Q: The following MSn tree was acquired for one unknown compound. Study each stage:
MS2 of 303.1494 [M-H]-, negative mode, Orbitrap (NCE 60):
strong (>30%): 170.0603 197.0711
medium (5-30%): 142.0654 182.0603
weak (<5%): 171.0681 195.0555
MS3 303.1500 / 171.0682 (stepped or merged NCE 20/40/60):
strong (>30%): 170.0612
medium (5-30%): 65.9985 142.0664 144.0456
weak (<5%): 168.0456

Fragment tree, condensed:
C20H19N2O-, minus C9H10N gives C11H9NO-
Empirical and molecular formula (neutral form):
C20H20N2O
Assigned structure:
Cc1ccc(CN2CCc3[nH]c4ccccc4c(=O)c3C2)cc1
